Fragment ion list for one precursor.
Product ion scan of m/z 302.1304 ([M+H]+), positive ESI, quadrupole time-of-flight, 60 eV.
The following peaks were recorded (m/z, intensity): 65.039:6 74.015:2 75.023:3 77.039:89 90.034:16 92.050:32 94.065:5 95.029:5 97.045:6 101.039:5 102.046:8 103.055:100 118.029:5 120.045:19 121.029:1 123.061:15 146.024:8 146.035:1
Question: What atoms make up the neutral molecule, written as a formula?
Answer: C16H16FN3O2
Question: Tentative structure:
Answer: NC(=O)Nc1ccc(C(=O)NCCc2ccc(F)cc2)cc1
